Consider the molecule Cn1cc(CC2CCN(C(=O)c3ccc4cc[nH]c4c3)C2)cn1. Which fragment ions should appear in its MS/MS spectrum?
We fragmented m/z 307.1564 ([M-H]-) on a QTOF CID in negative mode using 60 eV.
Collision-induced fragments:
Big peaks: 211.088 [C13H11N2O-] 115.042 [C8H5N-] 114.034 [C8H4N-]
Mid-size peaks: 171.056 [C10H7N2O-] 169.041 [C10H5N2O-] 141.046 [C9H5N2-]
Small peaks: 183.056 [C11H7N2O-] 182.048 [C11H6N2O-] 155.062 [C10H7N2-] 144.045 [C9H6NO-] 143.037
